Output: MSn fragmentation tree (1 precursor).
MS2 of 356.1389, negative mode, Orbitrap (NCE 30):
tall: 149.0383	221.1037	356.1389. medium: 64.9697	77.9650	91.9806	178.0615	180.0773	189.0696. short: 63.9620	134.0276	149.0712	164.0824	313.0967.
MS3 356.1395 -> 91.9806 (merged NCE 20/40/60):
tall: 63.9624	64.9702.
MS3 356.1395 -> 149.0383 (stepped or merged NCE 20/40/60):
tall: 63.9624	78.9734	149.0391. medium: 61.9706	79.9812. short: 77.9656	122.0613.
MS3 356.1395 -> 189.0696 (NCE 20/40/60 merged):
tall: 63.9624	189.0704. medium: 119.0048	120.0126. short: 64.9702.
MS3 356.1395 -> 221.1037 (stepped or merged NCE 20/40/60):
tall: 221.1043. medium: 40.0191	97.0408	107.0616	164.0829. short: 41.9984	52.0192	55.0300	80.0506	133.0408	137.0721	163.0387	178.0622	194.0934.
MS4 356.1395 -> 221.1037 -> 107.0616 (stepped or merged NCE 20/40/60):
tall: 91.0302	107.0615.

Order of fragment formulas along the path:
C14H22N5O4S- -(C13H20N4O2)-> CH2NO2S-
C14H22N5O4S- -(C10H13N3O2)-> C4H9N2O2S-
C14H22N5O4S- -(C7H9N3O2)-> C7H13N2O2S-
C14H22N5O4S- -(C4H9NO2S)-> C10H13N4O2-
What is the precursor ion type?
[M-H]-
What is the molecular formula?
C14H23N5O4S
Annotated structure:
Cn1c(N2CCC(NS(=O)(=O)N3CCCC3)C2)cc(=O)n(C)c1=O
